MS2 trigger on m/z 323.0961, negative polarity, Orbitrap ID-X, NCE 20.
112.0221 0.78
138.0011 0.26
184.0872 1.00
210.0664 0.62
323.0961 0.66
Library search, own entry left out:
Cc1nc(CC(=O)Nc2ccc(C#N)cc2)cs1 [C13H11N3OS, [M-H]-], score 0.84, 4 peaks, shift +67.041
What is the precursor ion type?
[M-H]-
Chemical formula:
C17H16N4OS
Exercise: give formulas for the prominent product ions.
210.0664 C12H8N3O-; 184.0872 C11H10N3-; 138.0011 C6H4NOS-; 112.0221 C5H6NS-
Seeing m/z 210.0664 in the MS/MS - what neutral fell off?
C5H7NS
SMILES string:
O=C(NCc1cccs1)NCc1cccnc1-c1cccnc1
